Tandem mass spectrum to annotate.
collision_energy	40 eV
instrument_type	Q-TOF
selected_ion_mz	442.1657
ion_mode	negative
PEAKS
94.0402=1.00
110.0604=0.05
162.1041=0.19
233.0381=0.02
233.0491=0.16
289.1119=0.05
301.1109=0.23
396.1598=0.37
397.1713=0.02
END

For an [M+HCOO]- ion, the uncharged species has mass 442.1657 - 44.9982 = 397.1675 Da.
A 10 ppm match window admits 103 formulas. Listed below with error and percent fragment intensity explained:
C16H21F2N7O3 +0.3 ppm, 100%
C13H26Cl2FN9 +0.7 ppm, 100%
C11H27N9O3S2 -0.8 ppm, 100%
C21H24ClN5O +1.4 ppm, 100%
No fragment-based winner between C21H24ClN5O and C16H21F2N7O3; C21H24ClN5O is assigned (+1.4 ppm, RDBE 12).
Peak-by-peak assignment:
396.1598 C21H23ClN5O-, loss of formic acid from the adduct (CH2O2)
301.1109 C17H18ClN2O-, loss of C5H7N3O2
289.1119 C16H18ClN2O-, loss of C6H7N3O2
233.0491 C12H10ClN2O-, loss of C10H15N3O2
162.1041 C9H12N3-, loss of C13H13ClN2O3
110.0604 C6H8NO-, loss of C16H17ClN4O2
94.0402 C4H4N3-, loss of C18H21ClN2O3
Which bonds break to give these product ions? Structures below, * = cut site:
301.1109 *CCC(CC*)C(=O)NCCc1cn(C)c2cc(Cl)ccc12
233.0491 *C(=O)NCCc1cn(C)c2cc(Cl)ccc12
162.1041 *C1CCN(c2cnccn2)CC1
110.0604 *C(=O)C1CCN(*)CC1
Identification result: N-[2-(6-chloro-1-methyl-1H-indol-3-yl)ethyl]-1-(pyrazin-2-yl)piperidine-4-carboxamide (C21H24ClN5O) with SMILES Cn1cc(CCNC(=O)C2CCN(c3cnccn3)CC2)c2ccc(Cl)cc21.
